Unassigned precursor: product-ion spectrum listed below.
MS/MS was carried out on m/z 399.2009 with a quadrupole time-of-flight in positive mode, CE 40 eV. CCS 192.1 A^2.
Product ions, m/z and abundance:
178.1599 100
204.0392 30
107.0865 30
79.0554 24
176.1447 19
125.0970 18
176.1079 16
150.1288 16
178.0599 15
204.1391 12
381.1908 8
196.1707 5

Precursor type [M+H]+; M(neutral) = 399.2009 - 1.0073 = 398.1936 Da.
10 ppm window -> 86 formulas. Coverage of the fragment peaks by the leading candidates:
C14H23FN10O3 -0.6 ppm, 100%
C16H26F4N4O3 -1.2 ppm, 100%
C19H25F3N4O2 +1.7 ppm, 100%
C17H22N10O2 +2.3 ppm, 100%
Equal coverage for C19H25F3N4O2 and C17H22N10O2 in the MS/MS; the formula we report is C19H25F3N4O2 (+1.7 ppm, RDBE 8).
Given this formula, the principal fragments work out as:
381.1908 C19H24F3N4O+, loss of water (H2O)
204.0392 C7H5F3N3O+, loss of C12H21NO
196.1707 C12H22NO+, loss of C7H4F3N3O
178.0599 C6H7F3N3+, loss of C13H19NO2
125.0970 C8H13O+, loss of C11H13F3N4O
Annotation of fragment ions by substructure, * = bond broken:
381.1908 *C(C)(C)CN(CC1(*)CC2CCC1C2)C(=O)NCc1nccc(C(F)(F)F)n1
204.0392 *C(=O)NCc1nccc(C(F)(F)F)n1
196.1707 *N1CC(C)(C)OC2(CC3CCC2C3)C1
178.0599 *NCc1nccc(C(F)(F)F)n1
The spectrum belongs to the C19H25F3N4O2 compound O=C(NCc1nccc(C(F)(F)F)n1)N1CC(C)(C)OC2(CC3CCC2C3)C1.
